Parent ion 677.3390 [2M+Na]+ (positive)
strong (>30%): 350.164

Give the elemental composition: C19H22FN3O
Give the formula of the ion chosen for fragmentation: C38H44F2N6NaO2+
Rings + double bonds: 10
Instrument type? Bruker timsTOF Pro 2
Energy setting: 40 eV
CCS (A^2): 249.2
